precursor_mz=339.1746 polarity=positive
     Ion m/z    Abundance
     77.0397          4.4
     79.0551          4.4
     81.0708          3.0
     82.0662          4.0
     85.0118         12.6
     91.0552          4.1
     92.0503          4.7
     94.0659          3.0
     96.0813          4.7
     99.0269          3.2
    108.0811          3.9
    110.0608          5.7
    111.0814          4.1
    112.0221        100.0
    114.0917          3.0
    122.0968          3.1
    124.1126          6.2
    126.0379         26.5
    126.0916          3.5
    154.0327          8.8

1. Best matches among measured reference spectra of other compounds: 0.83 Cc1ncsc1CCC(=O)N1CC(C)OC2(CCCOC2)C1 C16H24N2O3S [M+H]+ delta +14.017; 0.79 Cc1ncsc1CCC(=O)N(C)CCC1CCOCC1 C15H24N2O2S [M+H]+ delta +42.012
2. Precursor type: [M+H]+
3. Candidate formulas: C17H26N2O3S (+2.7 ppm), C13H25F2N4O2P (-2.9 ppm), C10H20F6N6 (+5.8 ppm), C15H25F3N2OS (+9.9 ppm); 43 CHNOPSFCl formulas within 10 ppm
4. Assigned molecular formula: C17H26N2O3S
5. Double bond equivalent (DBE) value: 6
6. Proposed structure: Cc1ncsc1CCC(=O)N1CC(C)OC2(CCOC(C)C2)C1
7. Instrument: Bruker timsTOF Pro 2
8. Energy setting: 60 eV
9. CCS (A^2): 186.4
